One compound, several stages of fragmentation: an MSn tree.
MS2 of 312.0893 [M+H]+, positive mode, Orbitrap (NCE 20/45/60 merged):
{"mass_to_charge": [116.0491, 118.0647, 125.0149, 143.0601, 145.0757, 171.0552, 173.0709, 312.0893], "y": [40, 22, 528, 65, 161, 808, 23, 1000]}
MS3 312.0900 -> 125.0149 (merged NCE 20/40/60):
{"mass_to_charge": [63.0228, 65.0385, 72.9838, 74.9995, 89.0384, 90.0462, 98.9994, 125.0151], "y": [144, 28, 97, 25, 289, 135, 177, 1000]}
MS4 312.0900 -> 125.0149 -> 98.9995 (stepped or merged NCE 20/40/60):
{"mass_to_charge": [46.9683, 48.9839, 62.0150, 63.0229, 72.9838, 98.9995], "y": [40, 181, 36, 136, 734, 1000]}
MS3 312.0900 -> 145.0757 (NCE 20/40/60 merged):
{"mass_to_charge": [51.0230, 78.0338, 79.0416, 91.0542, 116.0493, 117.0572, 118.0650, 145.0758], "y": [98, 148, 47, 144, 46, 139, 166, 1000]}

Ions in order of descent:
C17H15ClN3O+ -(C10H9N3O)-> C7H6Cl+ -(C2H2)-> C5H4Cl+
C17H15ClN3O+ -(C8H6ClNO)-> C9H9N2+
1. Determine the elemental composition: C17H14ClN3O
2. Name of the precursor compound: N-[(3-CHLOROPHENYL)METHYL]-1-(PYRIDIN-3-YL)-1H-PYRROLE-2-CARBOXAMIDE
3. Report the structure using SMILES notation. O=C(NCc1cccc(Cl)c1)c1cccn1-c1cccnc1
